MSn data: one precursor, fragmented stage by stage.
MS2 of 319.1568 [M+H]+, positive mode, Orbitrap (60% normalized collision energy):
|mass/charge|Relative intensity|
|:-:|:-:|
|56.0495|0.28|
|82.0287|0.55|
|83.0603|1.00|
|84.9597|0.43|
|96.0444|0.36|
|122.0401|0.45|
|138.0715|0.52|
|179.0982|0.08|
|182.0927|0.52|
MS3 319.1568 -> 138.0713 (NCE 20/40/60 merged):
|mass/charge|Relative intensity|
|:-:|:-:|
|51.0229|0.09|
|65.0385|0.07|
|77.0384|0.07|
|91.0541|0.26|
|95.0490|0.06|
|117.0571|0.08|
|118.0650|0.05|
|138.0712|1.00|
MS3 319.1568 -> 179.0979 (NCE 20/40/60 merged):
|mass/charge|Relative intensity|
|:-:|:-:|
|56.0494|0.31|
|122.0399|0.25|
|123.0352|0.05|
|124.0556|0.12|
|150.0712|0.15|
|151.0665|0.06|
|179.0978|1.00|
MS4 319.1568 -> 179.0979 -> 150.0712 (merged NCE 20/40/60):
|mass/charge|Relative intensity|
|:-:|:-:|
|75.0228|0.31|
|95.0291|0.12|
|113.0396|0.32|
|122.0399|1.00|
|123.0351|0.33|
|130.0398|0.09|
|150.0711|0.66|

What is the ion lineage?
C16H20FN4O2+ -(C8H11N3O2)-> C8H9FN+
C16H20FN4O2+ -(C6H8N2O2)-> C10H12FN2+ -(CH3N)-> C9H9FN+
Give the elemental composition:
C16H19FN4O2
What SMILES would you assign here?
Cn1c(N2CCN(c3ccccc3F)CC2)cc(=O)n(C)c1=O
Name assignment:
6-[4-(2-fluorophenyl)piperazin-1-yl]-1,3-dimethyl-1,2,3,4-tetrahydropyrimidine-2,4-dione
